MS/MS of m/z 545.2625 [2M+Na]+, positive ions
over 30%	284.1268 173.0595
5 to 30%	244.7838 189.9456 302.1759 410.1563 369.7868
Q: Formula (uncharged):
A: C15H19NO3
Q: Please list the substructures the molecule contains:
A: carboxylic acid, amide, benzene ring
Q: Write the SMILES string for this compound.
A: c1cc(CC)ccc1C(=O)N(CC(=O)O)CC1CC1
Q: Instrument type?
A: Bruker timsTOF Pro 2
Q: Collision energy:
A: 40 eV
Q: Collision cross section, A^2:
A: 293.9
